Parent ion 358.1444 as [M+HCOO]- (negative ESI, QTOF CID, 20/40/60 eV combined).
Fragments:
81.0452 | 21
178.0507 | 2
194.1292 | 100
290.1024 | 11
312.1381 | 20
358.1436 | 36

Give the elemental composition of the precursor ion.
C15H24N3O5S-
Assignment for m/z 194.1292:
C10H16N3O-
Identify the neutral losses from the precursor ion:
CH2O2 (formic acid from the adduct) to 312.1381
Neutral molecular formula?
C14H23N3O3S
How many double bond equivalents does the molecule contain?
5
Give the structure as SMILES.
Cc1c(C(=O)NCC(C)(C)C)cnn1C1CCS(=O)(=O)C1
